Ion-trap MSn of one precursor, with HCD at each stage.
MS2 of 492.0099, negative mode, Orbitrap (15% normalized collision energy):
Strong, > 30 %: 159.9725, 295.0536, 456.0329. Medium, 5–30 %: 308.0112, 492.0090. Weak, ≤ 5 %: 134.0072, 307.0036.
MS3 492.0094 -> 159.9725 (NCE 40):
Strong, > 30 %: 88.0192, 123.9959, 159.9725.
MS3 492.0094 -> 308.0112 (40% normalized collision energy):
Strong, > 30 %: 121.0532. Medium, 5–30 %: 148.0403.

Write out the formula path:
C22H17Cl3N3O2S- -(C16H13ClN2O2S)-> C6H4Cl2N-
1. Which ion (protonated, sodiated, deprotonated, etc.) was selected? [M+Cl]-
2. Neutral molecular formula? C22H17Cl2N3O2S
3. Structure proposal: c1(OCc2nc3ccccc3s2)ccc(NC(=O)Nc2ccc(Cl)c(Cl)c2)c(C)c1
4. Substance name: diflapolin
